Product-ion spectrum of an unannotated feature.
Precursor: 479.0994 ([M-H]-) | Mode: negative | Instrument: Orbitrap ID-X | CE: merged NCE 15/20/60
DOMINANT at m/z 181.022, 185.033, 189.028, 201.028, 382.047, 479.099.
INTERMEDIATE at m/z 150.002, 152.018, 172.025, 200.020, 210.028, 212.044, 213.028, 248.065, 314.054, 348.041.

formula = C21H19F3N4O4S
smiles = Cc1cc(CSc2ccccc2C(=O)NCCNc2ccc(C(F)(F)F)cc2[N+](=O)[O-])on1
